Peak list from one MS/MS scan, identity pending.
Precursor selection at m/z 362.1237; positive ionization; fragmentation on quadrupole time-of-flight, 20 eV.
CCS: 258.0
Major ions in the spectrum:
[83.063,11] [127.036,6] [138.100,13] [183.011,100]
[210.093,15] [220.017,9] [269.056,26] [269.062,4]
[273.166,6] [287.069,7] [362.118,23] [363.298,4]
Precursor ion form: [M+H]+. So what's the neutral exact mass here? 361.1159. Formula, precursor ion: C16H22F2NO4S+. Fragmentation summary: 127.036 C7H5F2+. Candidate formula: C16H21F2NO4S. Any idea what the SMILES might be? O=C(O)C1CCCCCCC1NS(=O)(=O)c1ccc(C(F)F)cc1.
